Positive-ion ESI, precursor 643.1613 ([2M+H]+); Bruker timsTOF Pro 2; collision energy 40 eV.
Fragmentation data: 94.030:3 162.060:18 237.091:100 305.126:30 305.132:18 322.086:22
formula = C14H15N3O4S
fragments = 162.060 C6H12NO2S+
rdbe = 9
smiles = O=C(c1cc(-c2ccco2)[nH]n1)N1CC2CCS(=O)(=O)C2C1
